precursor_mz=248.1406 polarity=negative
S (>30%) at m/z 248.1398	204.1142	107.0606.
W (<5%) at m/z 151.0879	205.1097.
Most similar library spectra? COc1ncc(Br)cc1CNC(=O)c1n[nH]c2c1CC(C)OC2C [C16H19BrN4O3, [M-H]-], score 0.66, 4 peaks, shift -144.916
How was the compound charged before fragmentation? [M-H]-
Monoisotopic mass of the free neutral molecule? 249.1477
Molecular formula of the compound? C13H19N3O2
Seeing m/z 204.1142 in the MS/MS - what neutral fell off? C2H4O
What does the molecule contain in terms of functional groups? amide; pyrazole
Identify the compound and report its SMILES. CC1Cc2c(C(=O)NCC3CC3)n[nH]c2C(C)O1
Instrument: Bruker timsTOF Pro 2
Energy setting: stepped 20/40/60 eV
Collision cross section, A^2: 175.5
